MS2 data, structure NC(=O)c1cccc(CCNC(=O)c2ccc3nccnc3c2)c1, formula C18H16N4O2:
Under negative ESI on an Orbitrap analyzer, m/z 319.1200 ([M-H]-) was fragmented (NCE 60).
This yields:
41.9981	100
129.0455	7
134.0606	16
147.0557	11
